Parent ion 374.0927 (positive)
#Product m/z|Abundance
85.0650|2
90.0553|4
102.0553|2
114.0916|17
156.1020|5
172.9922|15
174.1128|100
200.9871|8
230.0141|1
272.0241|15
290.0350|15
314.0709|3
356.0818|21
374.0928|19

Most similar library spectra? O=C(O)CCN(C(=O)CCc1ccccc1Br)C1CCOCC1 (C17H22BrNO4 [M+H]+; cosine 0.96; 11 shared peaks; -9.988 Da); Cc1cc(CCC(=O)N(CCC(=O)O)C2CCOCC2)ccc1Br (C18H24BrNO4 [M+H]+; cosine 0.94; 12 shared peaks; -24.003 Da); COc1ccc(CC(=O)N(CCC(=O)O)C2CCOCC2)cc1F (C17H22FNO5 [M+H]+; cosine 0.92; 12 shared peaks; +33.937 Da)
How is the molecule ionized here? [M+H]+
Exact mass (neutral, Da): 373.0848
Formula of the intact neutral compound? C17H21Cl2NO4
What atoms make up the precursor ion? C17H22Cl2NO4+
Fragmentation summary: 356.0818 C17H20Cl2NO3+, 290.0350 C12H14Cl2NO3+, 272.0241 C12H12Cl2NO2+, 200.9871 C9H7Cl2O+, 174.1128 C8H16NO3+, 172.9922 C8H7Cl2+, 156.1020 C8H14NO2+, 114.0916 C6H12NO+
What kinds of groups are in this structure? carboxylic acid; amide; benzene ring; aryl chloride
Predicted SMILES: O=C(O)CCN(C(=O)CCc1cccc(Cl)c1Cl)C1CCOCC1
Give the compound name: 3-[3-(2,3-dichlorophenyl)-N-(oxan-4-yl)propanamido]propanoic acid
Instrument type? Bruker timsTOF Pro 2
Collision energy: 20 eV
CCS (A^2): 174.3
